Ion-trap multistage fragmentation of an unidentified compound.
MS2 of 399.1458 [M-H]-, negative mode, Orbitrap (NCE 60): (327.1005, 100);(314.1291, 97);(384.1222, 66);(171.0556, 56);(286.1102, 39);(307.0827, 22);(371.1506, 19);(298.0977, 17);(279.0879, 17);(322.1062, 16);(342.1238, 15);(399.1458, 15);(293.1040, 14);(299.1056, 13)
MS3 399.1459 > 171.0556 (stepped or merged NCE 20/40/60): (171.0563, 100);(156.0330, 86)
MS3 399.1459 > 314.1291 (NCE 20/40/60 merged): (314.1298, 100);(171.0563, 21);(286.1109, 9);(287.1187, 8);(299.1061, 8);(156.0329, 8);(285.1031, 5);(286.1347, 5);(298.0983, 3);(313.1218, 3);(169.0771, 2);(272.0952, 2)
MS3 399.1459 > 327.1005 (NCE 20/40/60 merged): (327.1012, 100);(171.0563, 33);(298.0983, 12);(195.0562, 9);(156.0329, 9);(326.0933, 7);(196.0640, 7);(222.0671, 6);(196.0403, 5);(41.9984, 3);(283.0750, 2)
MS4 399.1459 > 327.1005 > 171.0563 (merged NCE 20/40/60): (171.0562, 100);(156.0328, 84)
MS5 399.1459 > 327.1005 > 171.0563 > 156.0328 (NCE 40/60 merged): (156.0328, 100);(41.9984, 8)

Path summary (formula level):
C23H19N4O3- -(C3H3NO2)-> C20H16N3O-
Formula: C23H20N4O3
Smiles: CN1C(=O)C(c2c(-c3ccccc3)[nH]c3c2c(=O)n(C)c(=O)n3C)c2ccccc21
